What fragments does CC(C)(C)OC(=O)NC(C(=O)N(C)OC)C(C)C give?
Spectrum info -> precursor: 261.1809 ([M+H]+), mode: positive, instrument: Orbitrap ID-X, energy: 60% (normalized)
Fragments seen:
M/Z	Relative intensity	annotation
72.080	1000	C4H10N+
55.054	285	C4H7+
62.060	275	C2H8NO+
98.060	102	C5H8NO+
116.070	38	C5H10NO2+
